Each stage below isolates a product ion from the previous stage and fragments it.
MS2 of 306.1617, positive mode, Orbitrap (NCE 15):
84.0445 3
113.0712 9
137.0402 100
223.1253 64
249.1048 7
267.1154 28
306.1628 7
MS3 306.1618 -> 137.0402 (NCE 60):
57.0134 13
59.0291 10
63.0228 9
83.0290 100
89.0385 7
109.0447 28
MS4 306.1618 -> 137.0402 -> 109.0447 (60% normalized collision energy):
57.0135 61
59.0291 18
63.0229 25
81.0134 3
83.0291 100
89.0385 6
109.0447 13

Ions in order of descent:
C16H21FN3O2+ -(C8H15N3O)-> C8H6FO+ -(CO)-> C7H6F+
{"adduct": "[M+H]+", "formula": "C16H20FN3O2", "smiles": "Cc1ccc(C(=O)N2CCN(C(=O)NC3CC3)CC2)cc1F"}
